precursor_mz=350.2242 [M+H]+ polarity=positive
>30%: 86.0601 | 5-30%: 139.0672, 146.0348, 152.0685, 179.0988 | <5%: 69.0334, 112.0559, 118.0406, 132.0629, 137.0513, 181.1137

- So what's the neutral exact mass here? 349.2166
- Based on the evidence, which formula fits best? C19H28FN3O2
- Formula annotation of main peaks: 181.1137 C10H14FN2+; 179.0988 C10H12FN2+; 139.0672 C7H8FN2+; 86.0601 C4H8NO+; 69.0334 C4H5O+
- What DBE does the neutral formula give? 7
- Structure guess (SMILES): CC(C)(C)C(=O)NCCCC(=O)Nc1c(F)cccc1N1CCCC1
- MS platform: Bruker timsTOF Pro 2
- Energy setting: 60 eV
- CCS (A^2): 180.9
